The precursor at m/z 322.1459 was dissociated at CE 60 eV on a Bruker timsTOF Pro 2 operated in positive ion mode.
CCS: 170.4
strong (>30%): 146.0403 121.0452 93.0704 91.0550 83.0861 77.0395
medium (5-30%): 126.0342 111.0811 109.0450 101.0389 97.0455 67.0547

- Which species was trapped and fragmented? [M+H]+
- Give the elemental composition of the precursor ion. C17H21FNO4+
- Can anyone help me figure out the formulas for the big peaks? 146.0403 C9H5FN+; 121.0452 C8H6F+; 101.0389 C8H5+; 93.0704 C7H9+; 83.0861 C6H11+
- Annotation, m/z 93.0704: C7H9+
- Neutral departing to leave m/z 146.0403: C8H16O4
- What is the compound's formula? C17H20FNO4
- Suggested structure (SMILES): O=C(O)C(CNC(=O)C12CCCC1OCC2)c1ccc(F)cc1
